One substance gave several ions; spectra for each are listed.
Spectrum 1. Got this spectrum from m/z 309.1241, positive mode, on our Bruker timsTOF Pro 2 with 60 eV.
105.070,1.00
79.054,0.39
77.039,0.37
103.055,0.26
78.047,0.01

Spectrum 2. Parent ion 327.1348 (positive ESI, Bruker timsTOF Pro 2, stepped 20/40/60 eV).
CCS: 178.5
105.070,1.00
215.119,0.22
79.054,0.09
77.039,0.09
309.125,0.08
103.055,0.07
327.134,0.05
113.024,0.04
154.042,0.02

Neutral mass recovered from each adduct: 326.1274 from 309.1241 as [M+H-H2O]+, 326.1275 from 327.1348 as [M+H]+.
formula: C18H18N2O4
fragments: from the [M+H-H2O]+ precursor, 105.070 C8H9+; 103.055 C8H7+; 79.054 C6H7+; 77.039 C6H5+
name: 2-({1-[(4-methylphenyl)methyl]-2-oxo-1,2-dihydropyridin-3-yl}carbamoyl)cyclopropane-1-carboxylic acid
smiles: n1(Cc2ccc(C)cc2)cccc(NC(=O)C2CC2C(=O)O)c1=O
